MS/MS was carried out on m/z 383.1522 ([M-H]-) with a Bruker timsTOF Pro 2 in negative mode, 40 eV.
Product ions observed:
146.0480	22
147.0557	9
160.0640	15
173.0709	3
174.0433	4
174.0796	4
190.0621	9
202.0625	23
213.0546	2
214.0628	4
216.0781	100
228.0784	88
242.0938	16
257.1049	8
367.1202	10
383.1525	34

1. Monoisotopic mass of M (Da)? 384.1598
2. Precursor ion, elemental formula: C20H20FN4O3-
3. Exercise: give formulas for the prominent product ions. 367.1202 C19H16FN4O3-; 242.0938 C13H12N3O2-; 228.0784 C12H10N3O2-; 216.0781 C11H10N3O2-; 202.0625 C10H8N3O2-; 160.0640 C9H8N2O-; 147.0557 C8H7N2O-; 146.0480 C8H6N2O-
4. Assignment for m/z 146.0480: C8H6N2O-
5. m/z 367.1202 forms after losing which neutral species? CH4
6. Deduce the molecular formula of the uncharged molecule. C20H21FN4O3
7. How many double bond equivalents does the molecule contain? 12
8. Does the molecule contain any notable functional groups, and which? amide; methoxy; aniline nitrogen; benzene ring; piperazine; imidazole; aryl fluoride
9. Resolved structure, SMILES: COc1cc(F)ccc1N1CCN(C(=O)c2ccc3[nH]c(=O)n(C)c3c2)CC1
